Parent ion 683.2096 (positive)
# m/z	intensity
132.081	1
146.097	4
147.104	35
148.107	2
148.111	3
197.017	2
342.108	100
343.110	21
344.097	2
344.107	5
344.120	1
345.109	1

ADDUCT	[2M+H]+
FORMULA	C15H17F2N3O2S
PRECURSOR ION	C30H35F4N6O4S2+
GROUPS	aniline nitrogen; sulfonamide; benzene ring; pyrazole
SMILES	O=S(=O)(c1cnn(CC(F)F)c1)N1CCCCc2ccccc21
INSTRUMENT	Bruker timsTOF Pro 2
COLLISION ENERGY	stepped 20/40/60 eV
CCS	248.7
